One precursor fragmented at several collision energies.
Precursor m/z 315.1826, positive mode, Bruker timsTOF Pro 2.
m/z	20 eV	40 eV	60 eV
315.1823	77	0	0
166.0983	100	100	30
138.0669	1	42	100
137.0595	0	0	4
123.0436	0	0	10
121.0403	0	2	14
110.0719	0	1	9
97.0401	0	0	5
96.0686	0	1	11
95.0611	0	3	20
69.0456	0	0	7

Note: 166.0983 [C8H12N3O+] is the top peak at low CE, replaced by 138.0669 [C6H8N3O+] once the energy is high.
Q: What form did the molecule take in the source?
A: [M+H]+
Q: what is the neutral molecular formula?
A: C17H22N4O2
Q: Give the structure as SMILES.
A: c1cccc(CC)c1NC(=O)C(=O)Nc1c(C)nn(CC)c1C
